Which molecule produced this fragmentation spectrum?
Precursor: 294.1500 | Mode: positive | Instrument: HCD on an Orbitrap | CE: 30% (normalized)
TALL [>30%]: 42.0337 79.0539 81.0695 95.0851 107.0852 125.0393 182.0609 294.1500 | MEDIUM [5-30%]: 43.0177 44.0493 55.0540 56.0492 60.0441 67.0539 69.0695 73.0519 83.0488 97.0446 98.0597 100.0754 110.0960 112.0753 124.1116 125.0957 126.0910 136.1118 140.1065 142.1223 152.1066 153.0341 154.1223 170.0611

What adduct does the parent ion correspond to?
[M+H]+
Best-fit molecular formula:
C16H20FNO3
2D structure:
O=C(COc1cccc(F)c1)N1CC(C2CCOCC2)C1
